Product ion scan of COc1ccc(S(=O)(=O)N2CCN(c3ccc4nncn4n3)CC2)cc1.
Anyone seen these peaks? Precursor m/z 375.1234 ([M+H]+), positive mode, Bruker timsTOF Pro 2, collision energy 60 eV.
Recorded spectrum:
intermediate (5–30 %): 77.0390 [C6H5+] 120.0684 121.0765 203.1045 [C9H11N6+]
dominant (> 30 %): 121.0514 [C5H5N4+] 148.0625 [C6H6N5+] 162.0784 [C7H8N5+] 176.0936 [C8H10N5+]
